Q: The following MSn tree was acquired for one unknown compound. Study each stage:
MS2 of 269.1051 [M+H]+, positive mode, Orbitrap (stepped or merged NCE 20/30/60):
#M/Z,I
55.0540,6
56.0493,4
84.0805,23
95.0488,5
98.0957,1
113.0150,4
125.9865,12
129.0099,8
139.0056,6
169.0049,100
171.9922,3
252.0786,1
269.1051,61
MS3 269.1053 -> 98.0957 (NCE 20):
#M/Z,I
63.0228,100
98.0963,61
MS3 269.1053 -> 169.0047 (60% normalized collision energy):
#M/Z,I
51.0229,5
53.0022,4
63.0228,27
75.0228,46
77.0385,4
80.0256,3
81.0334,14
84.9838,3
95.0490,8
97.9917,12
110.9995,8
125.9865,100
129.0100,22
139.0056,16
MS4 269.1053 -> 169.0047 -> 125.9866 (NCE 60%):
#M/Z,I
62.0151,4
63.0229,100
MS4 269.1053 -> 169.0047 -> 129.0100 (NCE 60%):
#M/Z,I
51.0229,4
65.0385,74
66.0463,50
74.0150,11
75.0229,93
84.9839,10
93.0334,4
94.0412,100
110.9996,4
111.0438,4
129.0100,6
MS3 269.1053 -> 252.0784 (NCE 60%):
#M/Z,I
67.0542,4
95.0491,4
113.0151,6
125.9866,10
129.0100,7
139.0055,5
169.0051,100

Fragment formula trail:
C13H18ClN2O2+ -(C5H12N2)-> C8H6ClO2+ -(C2H3O)-> C6H3ClO+
C13H18ClN2O2+ -(C5H12N2)-> C8H6ClO2+ -(C2O)-> C6H6ClO+
C13H18ClN2O2+ -(H3N)-> C13H15ClNO2+
- Empirical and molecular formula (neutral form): C13H17ClN2O2
- Resolved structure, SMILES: COc1cc(Cl)ccc1C(=O)NC1CCNCC1
